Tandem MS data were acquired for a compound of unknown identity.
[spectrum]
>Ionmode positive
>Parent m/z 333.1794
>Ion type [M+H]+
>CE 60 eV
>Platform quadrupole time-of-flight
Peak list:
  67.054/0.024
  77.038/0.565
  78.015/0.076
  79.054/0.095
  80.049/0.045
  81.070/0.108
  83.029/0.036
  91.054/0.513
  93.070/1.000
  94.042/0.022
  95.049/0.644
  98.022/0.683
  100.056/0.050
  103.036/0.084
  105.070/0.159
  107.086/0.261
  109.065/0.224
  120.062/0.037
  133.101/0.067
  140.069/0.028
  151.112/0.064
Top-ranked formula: C16H23F3N2O2
Any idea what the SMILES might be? O=C(NC(C1CC1)C(F)(F)F)NC12CC3CC(CC(O)(C3)C1)C2
Title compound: 3-(1-cyclopropyl-2,2,2-trifluoroethyl)-1-(3-hydroxyadamantan-1-yl)urea
